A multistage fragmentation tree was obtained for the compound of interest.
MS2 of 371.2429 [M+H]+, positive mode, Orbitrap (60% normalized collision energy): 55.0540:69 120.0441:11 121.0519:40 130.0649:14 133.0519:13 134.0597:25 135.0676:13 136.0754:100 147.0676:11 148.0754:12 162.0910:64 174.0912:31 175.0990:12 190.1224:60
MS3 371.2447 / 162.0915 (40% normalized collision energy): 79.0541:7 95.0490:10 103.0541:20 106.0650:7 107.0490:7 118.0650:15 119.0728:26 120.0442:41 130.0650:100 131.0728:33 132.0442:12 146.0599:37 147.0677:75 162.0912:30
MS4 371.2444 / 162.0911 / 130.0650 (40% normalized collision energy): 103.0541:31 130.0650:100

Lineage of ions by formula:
C21H31N4O2+, minus C11H19N3O gives C10H12NO+, minus CH4O gives C9H8N+
State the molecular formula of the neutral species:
C21H30N4O2
Any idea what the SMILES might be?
COc1ccccc1N1CCC(NC2CC(Cn3cccn3)CC2O)CC1
